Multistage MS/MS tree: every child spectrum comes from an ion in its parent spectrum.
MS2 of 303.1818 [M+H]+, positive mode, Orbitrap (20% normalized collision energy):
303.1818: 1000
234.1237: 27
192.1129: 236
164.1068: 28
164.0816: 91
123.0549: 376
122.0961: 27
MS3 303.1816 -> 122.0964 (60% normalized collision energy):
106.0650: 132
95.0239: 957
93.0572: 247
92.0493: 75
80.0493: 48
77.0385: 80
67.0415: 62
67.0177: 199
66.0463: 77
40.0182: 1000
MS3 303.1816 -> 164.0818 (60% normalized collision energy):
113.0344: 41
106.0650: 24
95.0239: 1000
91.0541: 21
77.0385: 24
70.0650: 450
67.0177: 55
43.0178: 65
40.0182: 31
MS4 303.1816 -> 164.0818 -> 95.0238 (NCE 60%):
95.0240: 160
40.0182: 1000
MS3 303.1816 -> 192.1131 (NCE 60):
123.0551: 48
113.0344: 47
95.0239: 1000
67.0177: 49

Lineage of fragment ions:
C16H23N4O2+ -(C8H11N3O2)-> C8H12N+
C16H23N4O2+ -(C8H13NO)-> C8H10N3O+ -(C4H7N)-> C4H3N2O+
C16H23N4O2+ -(C6H9NO)-> C10H14N3O+
Question: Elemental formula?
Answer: C16H22N4O2
Question: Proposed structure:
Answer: CCc1onc(C)c1C1CCCN1C(=O)c1ccnn1CC
Question: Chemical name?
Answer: 5-ETHYL-4-[1-(1-ETHYL-1H-PYRAZOLE-5-CARBONYL)PYRROLIDIN-2-YL]-3-METHYL-1,2-OXAZOLE
